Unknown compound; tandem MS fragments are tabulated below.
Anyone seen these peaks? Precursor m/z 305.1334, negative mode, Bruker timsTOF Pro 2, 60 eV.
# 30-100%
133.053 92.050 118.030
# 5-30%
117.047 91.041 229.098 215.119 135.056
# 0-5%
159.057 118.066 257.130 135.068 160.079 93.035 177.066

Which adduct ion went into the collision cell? [M-H]-
Molecule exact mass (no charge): 306.1402
What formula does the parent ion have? C16H21N2O2S-
Major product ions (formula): 133.053 C8H7NO-, 118.030 C7H4NO-, 92.050 C6H6N-
Q: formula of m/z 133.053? C8H7NO-
Single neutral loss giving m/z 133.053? C8H14NOS
Formula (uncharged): C16H22N2O2S
Candidate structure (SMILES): CSC1CCCCC1NC(=O)c1ccc(NC(C)=O)cc1
